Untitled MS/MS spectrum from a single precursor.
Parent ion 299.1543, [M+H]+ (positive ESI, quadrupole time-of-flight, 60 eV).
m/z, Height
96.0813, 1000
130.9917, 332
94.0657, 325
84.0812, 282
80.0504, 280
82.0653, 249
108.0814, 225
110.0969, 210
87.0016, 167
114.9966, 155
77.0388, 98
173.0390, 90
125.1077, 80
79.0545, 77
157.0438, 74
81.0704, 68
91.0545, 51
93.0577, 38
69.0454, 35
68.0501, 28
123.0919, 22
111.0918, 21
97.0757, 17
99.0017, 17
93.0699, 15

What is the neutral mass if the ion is [M+H]+? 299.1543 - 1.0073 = 298.1470 Da.
Tolerance 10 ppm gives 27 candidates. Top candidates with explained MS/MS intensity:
C21H18N2 +0.1 ppm, 74%
C13H19F5N2 +0.6 ppm, 78%
C11H16F2N8 +1.4 ppm, 74%
C13H22N4O2S +2.3 ppm, 92%
C14H23N2O3P +8.0 ppm, 79%
Result: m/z 87.0016 explained (C2H3N2S+, C13H22N4O2S); not explained (C14H23N2O3P).
C13H22N4O2S is favoured by the fragmentation data (+2.3 ppm; RDBE 5).
Peak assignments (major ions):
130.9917 C3H3N2O2S+, loss of C10H20N2
110.0969 C7H12N+, loss of C6H11N3O2S
108.0814 C7H10N+, loss of C6H13N3O2S
96.0813 C6H10N+, loss of C7H13N3O2S
94.0657 C6H8N+, loss of C7H15N3O2S
87.0016 C2H3N2S+, loss of C11H20N2O2
84.0812 C5H10N+, loss of C8H13N3O2S; tetrahydropyridinium (piperidine type)
82.0653 C5H8N+, loss of C8H15N3O2S
80.0504 C5H6N+, loss of C8H17N3O2S
Fragment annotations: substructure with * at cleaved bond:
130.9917 *n1cnc(S(*)(=O)=O)c1
110.0969 *CCCC1CNCC1*
108.0814 *CCCC1CNCC1*
96.0813 *CCC1CNCC1*
Solution: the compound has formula C13H22N4O2S and SMILES CC(C)n1cnc(S(=O)(=O)N2CCCC3CNCC32)c1.
